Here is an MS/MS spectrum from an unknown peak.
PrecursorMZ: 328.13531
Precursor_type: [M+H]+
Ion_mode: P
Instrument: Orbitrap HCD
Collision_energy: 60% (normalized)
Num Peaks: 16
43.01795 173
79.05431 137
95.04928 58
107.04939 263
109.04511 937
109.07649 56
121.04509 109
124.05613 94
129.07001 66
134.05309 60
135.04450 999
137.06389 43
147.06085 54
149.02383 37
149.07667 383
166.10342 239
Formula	C19H18FNO3
Smiles	O=C(NCC1(c2ccc(F)cc2)CC1)C1COc2ccccc2O1
